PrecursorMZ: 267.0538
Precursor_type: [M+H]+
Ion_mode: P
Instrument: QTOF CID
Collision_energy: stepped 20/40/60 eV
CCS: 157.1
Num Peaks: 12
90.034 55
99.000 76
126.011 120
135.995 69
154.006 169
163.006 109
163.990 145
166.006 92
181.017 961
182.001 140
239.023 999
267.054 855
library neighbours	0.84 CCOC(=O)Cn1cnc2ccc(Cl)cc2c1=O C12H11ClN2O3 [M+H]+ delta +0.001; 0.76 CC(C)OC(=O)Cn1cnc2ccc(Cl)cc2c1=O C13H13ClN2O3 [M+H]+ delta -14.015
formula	C12H11ClN2O3
neutral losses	C2H4 (ethylene) to 239.023
name	ethyl 2-(7-chloro-4-oxo-3,4-dihydroquinazolin-3-yl)acetate
smiles	CCOC(=O)Cn1cnc2cc(Cl)ccc2c1=O
